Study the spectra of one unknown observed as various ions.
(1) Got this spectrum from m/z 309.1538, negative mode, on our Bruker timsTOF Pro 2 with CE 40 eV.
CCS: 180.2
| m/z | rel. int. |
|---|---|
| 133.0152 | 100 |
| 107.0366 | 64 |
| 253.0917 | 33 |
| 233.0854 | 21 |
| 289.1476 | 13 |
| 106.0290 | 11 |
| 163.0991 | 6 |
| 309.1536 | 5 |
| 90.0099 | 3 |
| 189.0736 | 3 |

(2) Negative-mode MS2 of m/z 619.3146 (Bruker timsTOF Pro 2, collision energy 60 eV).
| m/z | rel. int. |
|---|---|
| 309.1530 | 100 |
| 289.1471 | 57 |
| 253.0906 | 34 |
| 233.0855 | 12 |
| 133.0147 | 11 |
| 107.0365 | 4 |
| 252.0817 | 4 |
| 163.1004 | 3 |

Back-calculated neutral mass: 310.1611 from 309.1538 as [M-H]-, 310.1609 from 619.3146 as [2M-H]-.
Formula: C15H20F2N4O
Fragments: from the [2M-H]- precursor, 309.1530 C15H19F2N4O-; 289.1471 C15H18FN4O-; 253.0906 C11H11F2N4O-; 107.0365 C4H3N4-
Smiles: CC(C)(C)n1cc(C#N)c(NC(=O)C2CCC(F)(F)CC2)n1
